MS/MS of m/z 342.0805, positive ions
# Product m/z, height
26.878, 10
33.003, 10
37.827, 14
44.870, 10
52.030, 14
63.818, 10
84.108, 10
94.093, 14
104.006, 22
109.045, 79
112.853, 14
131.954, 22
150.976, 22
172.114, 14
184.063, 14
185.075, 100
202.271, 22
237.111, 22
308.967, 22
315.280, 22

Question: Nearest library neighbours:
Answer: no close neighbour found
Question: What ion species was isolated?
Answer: [M+H]+
Question: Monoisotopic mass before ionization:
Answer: 341.0743
Question: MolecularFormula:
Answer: C15H14ClF2N3O2
Question: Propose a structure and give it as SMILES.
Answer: CCC(NC(=O)c1ncncc1Cl)c1ccccc1OC(F)F
Question: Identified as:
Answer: 5-chloro-N-{1-[2-(difluoromethoxy)phenyl]propyl}pyrimidine-4-carboxamide
Question: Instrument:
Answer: Bruker timsTOF Pro 2
Question: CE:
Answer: 20 eV
Question: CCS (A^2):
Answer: 261.0
